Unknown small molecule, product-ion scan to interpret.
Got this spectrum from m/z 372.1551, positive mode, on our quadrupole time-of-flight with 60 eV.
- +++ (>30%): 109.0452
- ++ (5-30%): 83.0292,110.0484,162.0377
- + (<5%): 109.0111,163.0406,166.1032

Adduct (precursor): [M+H]+. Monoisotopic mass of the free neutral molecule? 371.1468. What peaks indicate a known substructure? 109.0452 = fluorobenzyl. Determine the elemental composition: C20H22FN3OS. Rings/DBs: 11. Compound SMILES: CCN(CC(=O)NCCc1nc2ccccc2s1)Cc1cccc(F)c1.
